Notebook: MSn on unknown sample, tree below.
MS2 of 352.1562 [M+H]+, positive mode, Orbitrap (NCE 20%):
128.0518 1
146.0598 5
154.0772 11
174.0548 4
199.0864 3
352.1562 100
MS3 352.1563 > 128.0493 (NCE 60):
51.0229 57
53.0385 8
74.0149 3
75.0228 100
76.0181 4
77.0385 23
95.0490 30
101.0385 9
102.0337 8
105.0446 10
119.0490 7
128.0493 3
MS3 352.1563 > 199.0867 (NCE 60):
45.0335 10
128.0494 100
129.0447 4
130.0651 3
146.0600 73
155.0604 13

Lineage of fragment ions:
C19H19FN5O+ -(C10H13FN4O)-> C9H6N+
C19H19FN5O+ -(C7H8FN3)-> C12H11N2O+
1. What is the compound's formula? C19H18FN5O
2. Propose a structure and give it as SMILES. Cc1ncnc(N2CCN(C(=O)c3nccc4ccccc34)CC2)c1F
